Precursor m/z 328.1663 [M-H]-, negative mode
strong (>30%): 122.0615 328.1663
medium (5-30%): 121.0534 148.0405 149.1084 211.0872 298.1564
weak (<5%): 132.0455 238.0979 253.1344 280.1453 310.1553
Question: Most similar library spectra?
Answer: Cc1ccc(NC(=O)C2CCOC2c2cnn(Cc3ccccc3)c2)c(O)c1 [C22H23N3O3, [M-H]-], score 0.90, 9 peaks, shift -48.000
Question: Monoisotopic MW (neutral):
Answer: 329.1739
Question: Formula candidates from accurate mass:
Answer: C18H23N3O3 (-1.1 ppm), C12H28ClN3O5 (+5.6 ppm), C14H27N5S2 (+8.5 ppm); 35 CHNOPSFCl formulas within 10 ppm
Question: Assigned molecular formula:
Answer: C18H23N3O3
Question: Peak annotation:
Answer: 298.1564 C17H20N3O2-, 149.1084 C9H13N2-, 148.0405 C8H6NO2-, 122.0615 C7H8NO-, 121.0534 C7H7NO-
Question: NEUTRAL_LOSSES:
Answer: CH2O (formaldehyde) to 298.1564
Question: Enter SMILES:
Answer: Cc1ccc(O)c(NC(=O)C2CCOC2c2cnn(C(C)C)c2)c1
Question: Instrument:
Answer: Bruker timsTOF Pro 2
Question: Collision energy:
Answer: stepped 20/40/60 eV
Question: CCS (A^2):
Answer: 193.7
